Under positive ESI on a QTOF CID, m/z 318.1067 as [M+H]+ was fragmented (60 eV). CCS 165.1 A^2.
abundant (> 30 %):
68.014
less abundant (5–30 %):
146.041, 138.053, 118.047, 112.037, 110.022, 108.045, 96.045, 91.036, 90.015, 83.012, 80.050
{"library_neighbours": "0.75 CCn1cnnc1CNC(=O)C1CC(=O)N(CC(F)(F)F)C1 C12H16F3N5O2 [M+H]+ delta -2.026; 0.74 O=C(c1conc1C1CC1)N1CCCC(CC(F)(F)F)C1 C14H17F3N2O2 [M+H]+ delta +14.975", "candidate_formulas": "C13H14F3N3O3 (+2.2 ppm), C19H15N3S (+2.4 ppm), C11H11N9O3 (+3.0 ppm), C16H19N3S2 (-8.3 ppm); 53 CHNOPSFCl formulas within 10 ppm", "formula": "C13H14F3N3O3", "precursor_ion": "C13H15F3N3O3+", "fragments": "110.022 C3H3F3N+, 108.045 C6H6NO+, 80.050 C5H6N+", "name": "3-cyclopropyl-N-[2-oxo-1-(2,2,2-trifluoroethyl)pyrrolidin-3-yl]-1,2-oxazole-4-carboxamide", "smiles": "O=C(NC1CCN(CC(F)(F)F)C1=O)c1conc1C1CC1"}
